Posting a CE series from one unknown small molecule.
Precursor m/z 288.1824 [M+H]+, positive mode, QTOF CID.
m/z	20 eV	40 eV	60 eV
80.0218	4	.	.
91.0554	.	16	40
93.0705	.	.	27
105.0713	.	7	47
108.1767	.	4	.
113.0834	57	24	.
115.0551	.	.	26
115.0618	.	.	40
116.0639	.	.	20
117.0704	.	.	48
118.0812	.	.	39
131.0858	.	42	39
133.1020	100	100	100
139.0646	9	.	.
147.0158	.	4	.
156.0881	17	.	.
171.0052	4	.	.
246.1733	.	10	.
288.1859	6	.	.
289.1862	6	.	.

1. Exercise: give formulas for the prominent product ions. 156.0881 C5H10N5O+, 133.1020 C10H13+, 131.0858 C10H11+, 117.0704 C9H9+, 116.0639 C9H8+, 115.0551 C9H7+, 113.0834 C4H9N4+, 105.0713 C8H9+
2. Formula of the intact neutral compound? C15H21N5O
3. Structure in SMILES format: Cc1cccc(C(C)NC(=O)N(C)Cc2nnc[nH]2)c1C
4. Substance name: 1-[1-(2,3-dimethylphenyl)ethyl]-3-methyl-3-[(4H-1,2,4-triazol-3-yl)methyl]urea
